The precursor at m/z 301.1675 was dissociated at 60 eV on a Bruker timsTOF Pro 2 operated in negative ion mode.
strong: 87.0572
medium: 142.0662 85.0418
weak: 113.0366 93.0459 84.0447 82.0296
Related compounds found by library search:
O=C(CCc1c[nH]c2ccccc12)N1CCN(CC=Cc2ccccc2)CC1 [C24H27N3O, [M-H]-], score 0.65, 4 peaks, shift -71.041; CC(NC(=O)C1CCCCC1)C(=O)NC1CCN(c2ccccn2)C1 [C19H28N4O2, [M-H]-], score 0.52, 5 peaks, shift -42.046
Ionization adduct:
[M-H]-
Anyone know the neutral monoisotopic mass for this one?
302.1743
Which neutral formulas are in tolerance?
C16H22N4O2 (+1.7 ppm), C16H30OS2 (+3.2 ppm), C13H26ClF3N2 (+3.7 ppm), C15H27ClN2O2 (-4.4 ppm), C14H21F3N4 (+9.7 ppm); 16 CHNOPSFCl formulas within 10 ppm
What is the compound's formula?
C16H22N4O2
Anyone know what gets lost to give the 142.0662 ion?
C6H13N3O2
How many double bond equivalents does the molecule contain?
8
Predicted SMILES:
CNCCC(=O)NC(Cc1c[nH]c2ccccc12)C(=O)NC
